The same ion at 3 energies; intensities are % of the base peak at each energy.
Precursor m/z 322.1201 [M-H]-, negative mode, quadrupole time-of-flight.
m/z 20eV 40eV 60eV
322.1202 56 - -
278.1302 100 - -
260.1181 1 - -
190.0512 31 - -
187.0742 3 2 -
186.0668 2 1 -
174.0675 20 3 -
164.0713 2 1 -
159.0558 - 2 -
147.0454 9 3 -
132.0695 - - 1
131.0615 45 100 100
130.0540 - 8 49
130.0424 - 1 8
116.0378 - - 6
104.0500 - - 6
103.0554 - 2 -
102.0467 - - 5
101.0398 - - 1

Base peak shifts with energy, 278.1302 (C17H16N3O-) first, then 131.0615 (C8H7N2-) at the top of the ramp.
Q: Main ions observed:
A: 278.1302 C17H16N3O-, 190.0512 C10H8NO3-, 174.0675 C9H8N3O-, 131.0615 C8H7N2-, 130.0540 C8H6N2-
Q: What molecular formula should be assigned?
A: C18H17N3O3
Q: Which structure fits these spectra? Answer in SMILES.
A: O=C(O)C(Cc1ccccc1)NC(=O)c1n[nH]c2ccc(C)cc12
